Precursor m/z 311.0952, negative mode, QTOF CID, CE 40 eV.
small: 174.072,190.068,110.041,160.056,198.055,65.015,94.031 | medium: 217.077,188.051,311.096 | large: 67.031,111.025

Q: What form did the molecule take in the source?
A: [M-H]-
Q: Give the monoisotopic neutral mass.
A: 312.1023
Q: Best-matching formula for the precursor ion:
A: C16H12FN4O2-
Q: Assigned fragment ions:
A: 190.068 C11H9FNO-, 174.072 C11H9FN-, 111.025 C6H4FO-
Q: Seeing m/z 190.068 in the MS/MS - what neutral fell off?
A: C5H3N3O
Q: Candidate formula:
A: C16H13FN4O2
Q: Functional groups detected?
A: amide, benzene ring, pyridine, pyrazole, aryl fluoride
Q: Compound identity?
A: N-{[2-(4-fluorophenoxy)pyridin-4-yl]methyl}-1H-pyrazole-4-carboxamide
Q: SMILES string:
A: O=C(NCc1ccnc(Oc2ccc(F)cc2)c1)c1cn[nH]c1
